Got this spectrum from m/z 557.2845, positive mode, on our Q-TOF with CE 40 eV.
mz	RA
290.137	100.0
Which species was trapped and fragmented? [2M+Na]+
Neutral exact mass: 267.1471
What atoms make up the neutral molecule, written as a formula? C14H21NO4
Assigned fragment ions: 290.137 C14H21NNaO4+
